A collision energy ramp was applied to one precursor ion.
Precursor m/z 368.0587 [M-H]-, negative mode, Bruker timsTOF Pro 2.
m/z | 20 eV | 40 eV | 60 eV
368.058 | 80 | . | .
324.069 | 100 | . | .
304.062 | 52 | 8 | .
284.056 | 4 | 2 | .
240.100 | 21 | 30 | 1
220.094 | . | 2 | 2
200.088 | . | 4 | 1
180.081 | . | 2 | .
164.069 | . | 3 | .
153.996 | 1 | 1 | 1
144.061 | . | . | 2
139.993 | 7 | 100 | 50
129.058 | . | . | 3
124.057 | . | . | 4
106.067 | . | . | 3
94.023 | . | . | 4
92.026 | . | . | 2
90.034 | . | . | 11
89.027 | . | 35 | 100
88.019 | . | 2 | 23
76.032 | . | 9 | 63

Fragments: 324.069 C13H14F4NO2S-, 304.062 C13H13F3NO2S-, 139.993 C6H4O2S-, 76.032 C6H4-
Formula: C14H15F4NO4S
Smiles: O=C(O)c1ccc(S(=O)(=O)NC2CCCCC2C(F)(F)F)c(F)c1
Name: 3-fluoro-4-{[2-(trifluoromethyl)cyclohexyl]sulfamoyl}benzoic acid
